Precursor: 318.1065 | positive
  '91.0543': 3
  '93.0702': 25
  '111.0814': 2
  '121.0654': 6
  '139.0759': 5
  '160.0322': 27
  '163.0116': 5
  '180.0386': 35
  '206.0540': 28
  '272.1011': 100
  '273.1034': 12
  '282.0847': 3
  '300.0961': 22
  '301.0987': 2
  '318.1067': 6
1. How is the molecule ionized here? [M+H]+
2. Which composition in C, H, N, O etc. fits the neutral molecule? C13H14F3N3O3
3. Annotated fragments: 300.0961 C13H13F3N3O2+, 272.1011 C12H13F3N3O+, 206.0540 C7H7F3N3O+, 180.0386 C5H5F3N3O+, 163.0116 C5H2F3N2O+, 160.0322 C5H4F2N3O+, 121.0654 C8H9O+, 93.0702 C7H9+
4. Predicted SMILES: O=C(NC1CC2CC(C(=O)O)CC21)c1[nH]ncc1C(F)(F)F
5. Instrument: Bruker timsTOF Pro 2
6. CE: 20 eV
7. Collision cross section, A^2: 167.1
